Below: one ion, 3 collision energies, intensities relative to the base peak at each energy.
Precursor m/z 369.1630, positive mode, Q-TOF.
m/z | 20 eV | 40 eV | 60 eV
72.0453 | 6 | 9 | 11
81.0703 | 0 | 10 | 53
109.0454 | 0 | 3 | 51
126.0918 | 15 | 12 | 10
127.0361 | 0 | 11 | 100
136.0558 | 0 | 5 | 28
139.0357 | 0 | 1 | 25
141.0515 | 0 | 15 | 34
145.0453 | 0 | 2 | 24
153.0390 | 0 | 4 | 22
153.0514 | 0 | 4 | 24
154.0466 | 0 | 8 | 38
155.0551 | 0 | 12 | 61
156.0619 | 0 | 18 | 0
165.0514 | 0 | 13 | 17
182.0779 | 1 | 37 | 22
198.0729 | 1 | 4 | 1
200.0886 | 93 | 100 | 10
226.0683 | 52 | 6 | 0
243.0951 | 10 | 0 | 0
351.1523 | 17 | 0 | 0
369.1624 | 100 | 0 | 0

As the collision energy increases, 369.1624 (C18H23F2N2O4+) gives way to 127.0361 (C7H5F2+) as the dominant ion.
Adduct	[M+H]+
Fragments	351.1523 C18H21F2N2O3+; 243.0951 C11H13F2N2O2+; 226.0683 C11H10F2NO2+; 200.0886 C10H12F2NO+; 182.0779 C10H10F2N+; 165.0514 C10H7F2+; 156.0619 C8H8F2N+; 155.0551 C8H7F2N+
Formula	C18H22F2N2O4
Smiles	OC(=O)C1CCC(NC(=O)N2CCOC(c3ccc(F)c(F)c3)C2)CC1
